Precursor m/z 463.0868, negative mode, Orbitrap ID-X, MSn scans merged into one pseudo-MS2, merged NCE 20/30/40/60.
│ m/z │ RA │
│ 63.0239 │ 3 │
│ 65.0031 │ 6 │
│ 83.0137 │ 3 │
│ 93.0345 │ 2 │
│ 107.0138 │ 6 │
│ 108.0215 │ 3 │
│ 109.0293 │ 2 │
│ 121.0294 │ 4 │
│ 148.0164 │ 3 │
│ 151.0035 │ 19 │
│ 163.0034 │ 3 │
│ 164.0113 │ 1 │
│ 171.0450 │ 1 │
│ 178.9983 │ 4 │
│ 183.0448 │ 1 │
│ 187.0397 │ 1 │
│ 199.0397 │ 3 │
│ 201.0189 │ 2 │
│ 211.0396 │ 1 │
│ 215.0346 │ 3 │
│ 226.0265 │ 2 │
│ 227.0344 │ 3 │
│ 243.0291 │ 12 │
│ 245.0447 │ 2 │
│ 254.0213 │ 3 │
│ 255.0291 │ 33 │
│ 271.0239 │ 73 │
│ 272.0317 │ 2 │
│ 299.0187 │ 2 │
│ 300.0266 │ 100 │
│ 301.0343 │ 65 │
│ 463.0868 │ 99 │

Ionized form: [M-H]-
Formulas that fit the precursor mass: C13H23F2N4O8PS (-0.3 ppm), C26H13F5N2O (-1.6 ppm), C23H22F2O4S2 (+2.8 ppm), C15H24ClF2N2O8P (+3.0 ppm), C21H20O12 (-3.0 ppm); 201 CHNOPSFCl formulas within 5 ppm
Which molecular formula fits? C21H20O12
Ion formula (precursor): C21H19O12-
Diagnostic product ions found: 151.0035 = flavonoid A-ring RDA ion (1,3A-)
RDB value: 12
To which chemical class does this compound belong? Flavonoids / Flavonoid glycosides
NP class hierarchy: Shikimates and Phenylpropanoids; Flavonoids
Groups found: phenol; alcohol; glycoside; benzene ring
Annotation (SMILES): OC1C(O)C(CO)OC(Oc2c(-c3ccc(O)c(O)c3)oc3cc(O)cc(O)c3c2=O)C1O
